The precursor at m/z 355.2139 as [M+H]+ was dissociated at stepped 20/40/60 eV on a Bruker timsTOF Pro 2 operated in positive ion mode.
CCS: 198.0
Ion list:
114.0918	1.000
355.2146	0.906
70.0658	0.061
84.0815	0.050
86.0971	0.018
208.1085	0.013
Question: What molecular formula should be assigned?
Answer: C20H26N4O2
Question: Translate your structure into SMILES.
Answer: CC1c2ccccc2CCN1C(=O)c1cnn(CCN2CCOCC2)c1
